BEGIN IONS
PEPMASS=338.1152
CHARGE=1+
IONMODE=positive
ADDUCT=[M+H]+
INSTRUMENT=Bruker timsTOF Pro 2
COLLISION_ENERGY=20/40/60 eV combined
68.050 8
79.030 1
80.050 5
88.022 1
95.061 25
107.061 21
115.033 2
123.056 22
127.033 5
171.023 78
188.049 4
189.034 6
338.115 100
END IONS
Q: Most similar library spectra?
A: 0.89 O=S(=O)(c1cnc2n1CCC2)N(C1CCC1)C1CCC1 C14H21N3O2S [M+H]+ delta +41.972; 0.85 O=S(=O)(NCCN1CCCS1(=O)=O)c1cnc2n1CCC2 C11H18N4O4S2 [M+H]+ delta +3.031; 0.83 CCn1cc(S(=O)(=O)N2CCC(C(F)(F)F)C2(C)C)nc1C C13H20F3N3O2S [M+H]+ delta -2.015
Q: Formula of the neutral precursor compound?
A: C13H18F3N3O2S
Q: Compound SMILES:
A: O=S(=O)(NC1(C(F)(F)F)CCCCC1)c1cnc2n1CCC2
Q: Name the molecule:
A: N-[1-(trifluoromethyl)cyclohexyl]-5H,6H,7H-pyrrolo[1,2-a]imidazole-3-sulfonamide
